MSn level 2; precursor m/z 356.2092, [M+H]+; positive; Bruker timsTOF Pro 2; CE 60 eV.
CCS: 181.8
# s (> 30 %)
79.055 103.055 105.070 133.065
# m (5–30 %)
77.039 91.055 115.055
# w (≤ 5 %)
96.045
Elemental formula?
C19H25N5O2
Major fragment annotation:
133.065 C9H9O+; 105.070 C8H9+; 79.055 C6H7+
Annotated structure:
CCc1ccccc1C(=O)N1CCC(N(C)Cc2cc(=O)[nH]c(N)n2)C1
